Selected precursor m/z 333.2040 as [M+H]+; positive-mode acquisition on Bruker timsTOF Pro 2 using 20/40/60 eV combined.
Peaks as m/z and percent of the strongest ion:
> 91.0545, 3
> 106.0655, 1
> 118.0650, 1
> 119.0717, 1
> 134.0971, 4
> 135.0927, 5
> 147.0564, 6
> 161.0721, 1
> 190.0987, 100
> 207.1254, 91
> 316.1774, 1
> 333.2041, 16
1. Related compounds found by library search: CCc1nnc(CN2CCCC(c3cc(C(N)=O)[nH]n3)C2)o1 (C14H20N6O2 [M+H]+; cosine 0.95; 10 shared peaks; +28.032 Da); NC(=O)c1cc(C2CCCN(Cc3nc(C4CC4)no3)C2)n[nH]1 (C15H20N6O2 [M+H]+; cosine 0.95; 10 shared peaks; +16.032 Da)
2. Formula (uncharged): C16H24N6O2
3. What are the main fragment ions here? 207.1254 C10H15N4O+; 190.0987 C10H12N3O+; 147.0564 C8H7N2O+
4. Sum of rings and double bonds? 8
5. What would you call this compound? 3-{1-[(5-tert-butyl-1,3,4-oxadiazol-2-yl)methyl]piperidin-3-yl}-1H-pyrazole-5-carboxamide
6. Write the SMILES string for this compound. CC(C)(C)c1nnc(CN2CCCC(c3cc(C(N)=O)[nH]n3)C2)o1
